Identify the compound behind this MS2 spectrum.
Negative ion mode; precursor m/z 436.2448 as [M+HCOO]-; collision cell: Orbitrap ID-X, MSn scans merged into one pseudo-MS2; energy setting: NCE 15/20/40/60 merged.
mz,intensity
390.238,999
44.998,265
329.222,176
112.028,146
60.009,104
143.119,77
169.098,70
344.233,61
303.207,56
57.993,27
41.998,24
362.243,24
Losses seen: CH2O2 (formic acid from the adduct) to 390.238. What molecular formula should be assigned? C21H33N3O4. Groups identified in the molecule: amide; benzene ring. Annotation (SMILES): CNC(=O)C(NC(=O)C(CCCc1ccccc1)C(C)N(O)C=O)C(C)(C)C.
